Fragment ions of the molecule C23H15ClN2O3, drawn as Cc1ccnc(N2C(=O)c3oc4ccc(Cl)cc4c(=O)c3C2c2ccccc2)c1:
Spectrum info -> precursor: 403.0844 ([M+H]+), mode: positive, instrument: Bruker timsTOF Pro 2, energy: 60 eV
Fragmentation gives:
medium (5 to 30%): m/z 234.0701, 206.0794, 178.0784
large (over 30%): m/z 297.0440, 267.0225 [C16H8ClO2+], 221.1086, 135.0559 [C7H7N2O+], 92.0500 [C6H6N+]
